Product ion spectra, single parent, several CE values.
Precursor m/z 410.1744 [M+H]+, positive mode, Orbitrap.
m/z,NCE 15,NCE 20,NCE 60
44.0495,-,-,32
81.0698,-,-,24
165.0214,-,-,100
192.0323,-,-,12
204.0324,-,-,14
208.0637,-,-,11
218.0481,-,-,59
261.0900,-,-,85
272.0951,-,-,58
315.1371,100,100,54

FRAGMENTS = 315.1371 C17H20ClN4+, 272.0951 C15H15ClN3+, 261.0900 C13H14ClN4+, 218.0481 C11H9ClN3+, 204.0324 C10H7ClN3+, 192.0323 C9H7ClN3+, 81.0698 C6H9+, 44.0495 C2H6N+
FORMULA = C22H24ClN5O
SMILES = CN1Cc2cc(Cl)ccc2-n2c(nnc2C2CCC(Oc3ccccn3)CC2)C1
NAME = Balovaptan
